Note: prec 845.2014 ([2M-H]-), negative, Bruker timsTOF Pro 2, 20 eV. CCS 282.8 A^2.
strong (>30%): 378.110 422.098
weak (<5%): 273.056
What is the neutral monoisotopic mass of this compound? 423.1053
Molecular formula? C22H18FN3O3S
